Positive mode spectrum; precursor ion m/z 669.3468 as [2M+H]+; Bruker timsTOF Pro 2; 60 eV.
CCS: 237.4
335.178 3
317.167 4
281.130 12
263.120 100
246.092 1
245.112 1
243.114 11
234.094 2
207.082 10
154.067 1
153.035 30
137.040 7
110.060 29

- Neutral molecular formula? C18H23FN2O3
- Formula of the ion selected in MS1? C36H47F2N4O6+
- Annotate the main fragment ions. 281.130 C14H18FN2O3+; 263.120 C14H16FN2O2+; 207.082 C12H12FO2+; 153.035 C8H6FO2+; 110.060 C6H8NO+
- Write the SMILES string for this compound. O=C1CCC(CCNC(=O)c2ccc(F)c(COCC3CC3)c2)N1
